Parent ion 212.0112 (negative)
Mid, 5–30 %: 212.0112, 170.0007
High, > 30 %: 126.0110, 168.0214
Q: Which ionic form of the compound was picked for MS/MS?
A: [M-H]-
Q: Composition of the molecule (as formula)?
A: C9H8ClNO3
Q: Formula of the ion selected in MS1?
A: C9H7ClNO3-
Q: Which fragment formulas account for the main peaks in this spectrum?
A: 170.0007 C7H5ClNO2-, 168.0214 C8H7ClNO-, 126.0110 C6H5ClN-
Q: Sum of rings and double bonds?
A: 6
Q: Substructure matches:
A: carboxylic acid; amide; benzene ring; aryl chloride
Q: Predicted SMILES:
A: CC(=O)Nc1cc(Cl)ccc1C(=O)O
Q: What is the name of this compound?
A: 2-acetamido-4-chlorobenzoic acid
Q: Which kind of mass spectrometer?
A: Orbitrap ID-X
Q: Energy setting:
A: NCE 20
